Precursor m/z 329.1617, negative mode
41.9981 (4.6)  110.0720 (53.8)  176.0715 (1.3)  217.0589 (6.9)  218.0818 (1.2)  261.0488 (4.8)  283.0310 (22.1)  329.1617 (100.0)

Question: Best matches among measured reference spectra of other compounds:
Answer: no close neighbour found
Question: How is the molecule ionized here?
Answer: [M-H]-
Question: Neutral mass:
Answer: 330.1692
Question: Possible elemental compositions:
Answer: C17H22N4O3 (-0.6 ppm), C16H30Cl2F2 (-0.9 ppm), C12H23ClN8O (+1.9 ppm), C10H22N10OS (-2.7 ppm), C12H25F3N4OS (-3.5 ppm); 21 CHNOPSFCl formulas within 5 ppm
Question: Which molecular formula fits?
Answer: C17H22N4O3
Question: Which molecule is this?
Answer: N-(1,3-dimethyl-1H-pyrazol-5-yl)-6,7-dimethoxy-1,2,3,4-tetrahydroisoquinoline-2-carboxamide
Question: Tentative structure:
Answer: c12cc(OC)c(OC)cc1CN(C(=O)Nc1cc(C)nn1C)CC2
Question: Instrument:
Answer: Orbitrap ID-X
Question: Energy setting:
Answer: 20% (normalized)
